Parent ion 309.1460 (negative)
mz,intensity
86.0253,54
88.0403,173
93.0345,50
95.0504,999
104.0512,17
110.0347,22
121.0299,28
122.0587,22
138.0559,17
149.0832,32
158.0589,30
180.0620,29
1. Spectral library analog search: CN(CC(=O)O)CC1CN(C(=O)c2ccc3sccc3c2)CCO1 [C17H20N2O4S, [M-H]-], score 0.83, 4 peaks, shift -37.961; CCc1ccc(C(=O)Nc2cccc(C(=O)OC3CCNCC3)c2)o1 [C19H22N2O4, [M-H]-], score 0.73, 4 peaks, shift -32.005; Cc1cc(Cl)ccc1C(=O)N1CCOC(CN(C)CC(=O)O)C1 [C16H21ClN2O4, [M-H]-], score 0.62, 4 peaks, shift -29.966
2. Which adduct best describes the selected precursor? [M-H]-
3. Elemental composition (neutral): C15H22N2O5
4. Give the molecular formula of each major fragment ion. 95.0504 C6H7O-; 88.0403 C3H6NO2-; 86.0253 C3H4NO2-
5. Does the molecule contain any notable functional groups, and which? carboxylic acid; amide; tertiary amine; morpholine; furan
6. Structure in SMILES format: Cc1cc(C(=O)N2CCOC(CN(C)CC(=O)O)C2)oc1C
7. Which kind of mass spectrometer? Bruker timsTOF Pro 2
8. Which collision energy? 60 eV
9. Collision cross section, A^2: 175.3
